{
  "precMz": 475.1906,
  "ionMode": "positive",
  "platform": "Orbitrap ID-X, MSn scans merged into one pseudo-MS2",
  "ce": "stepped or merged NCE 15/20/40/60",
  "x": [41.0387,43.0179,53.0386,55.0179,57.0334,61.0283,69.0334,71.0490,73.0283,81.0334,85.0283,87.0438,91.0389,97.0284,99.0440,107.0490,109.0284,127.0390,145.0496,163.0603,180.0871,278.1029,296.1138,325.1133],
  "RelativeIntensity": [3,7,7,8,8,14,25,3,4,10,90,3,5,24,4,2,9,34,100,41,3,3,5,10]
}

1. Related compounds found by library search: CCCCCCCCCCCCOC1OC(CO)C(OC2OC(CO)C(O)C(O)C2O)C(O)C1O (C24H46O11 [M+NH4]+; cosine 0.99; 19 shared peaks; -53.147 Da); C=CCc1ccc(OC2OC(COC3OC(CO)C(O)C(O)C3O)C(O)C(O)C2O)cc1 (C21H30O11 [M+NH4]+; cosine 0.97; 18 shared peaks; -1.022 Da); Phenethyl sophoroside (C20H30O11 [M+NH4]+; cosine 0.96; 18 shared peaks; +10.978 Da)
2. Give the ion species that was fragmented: [M+NH4]+
3. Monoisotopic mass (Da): 457.1584
4. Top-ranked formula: C20H27NO11
5. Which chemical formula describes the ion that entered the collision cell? C20H31N2O11+
6. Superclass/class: Carbohydrates and carbohydrate conjugates
7. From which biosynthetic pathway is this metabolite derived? Amino acids and Peptides; Amino acid glycosides; Cyanogenic glycosides
8. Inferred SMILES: N#CC(OC1OC(COC2OC(CO)C(O)C(O)C2O)C(O)C(O)C1O)c1ccccc1
9. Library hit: amygdalin
